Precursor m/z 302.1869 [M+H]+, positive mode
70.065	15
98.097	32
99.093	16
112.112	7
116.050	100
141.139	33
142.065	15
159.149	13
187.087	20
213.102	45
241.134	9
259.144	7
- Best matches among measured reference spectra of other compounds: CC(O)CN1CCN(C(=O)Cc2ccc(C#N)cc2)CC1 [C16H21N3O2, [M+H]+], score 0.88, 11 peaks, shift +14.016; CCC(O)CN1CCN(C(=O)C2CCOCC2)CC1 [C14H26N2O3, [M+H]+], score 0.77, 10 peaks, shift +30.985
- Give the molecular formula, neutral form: C17H23N3O2
- Which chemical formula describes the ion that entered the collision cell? C17H24N3O2+
- Assign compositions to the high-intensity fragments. 213.102 C13H13N2O+; 141.139 C8H17N2+; 116.050 C8H6N+
- Functional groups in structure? amide; alcohol; tertiary amine; nitrile; benzene ring; piperazine
- Structure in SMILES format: CCC(O)CN1CCN(C(=O)Cc2ccc(C#N)cc2)CC1
- Instrument: Bruker timsTOF Pro 2
- CE: 40 eV
- Collision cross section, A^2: 177.1
